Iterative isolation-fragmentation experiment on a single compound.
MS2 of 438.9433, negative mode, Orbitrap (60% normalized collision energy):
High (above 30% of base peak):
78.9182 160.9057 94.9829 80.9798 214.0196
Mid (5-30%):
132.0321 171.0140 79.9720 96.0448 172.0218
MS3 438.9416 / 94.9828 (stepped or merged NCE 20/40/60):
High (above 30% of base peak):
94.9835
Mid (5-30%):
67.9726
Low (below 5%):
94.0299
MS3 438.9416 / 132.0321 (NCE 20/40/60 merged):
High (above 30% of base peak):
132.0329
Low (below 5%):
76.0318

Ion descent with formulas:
C16H12BrN2O4S2-, minus C9H8BrO3S2 gives C7H4N2O-
1. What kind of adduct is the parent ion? [M-H]-
2. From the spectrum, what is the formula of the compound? C16H13BrN2O4S2
3. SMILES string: O=C(NCc1ccco1)c1ccccc1NS(=O)(=O)c1ccc(Br)s1
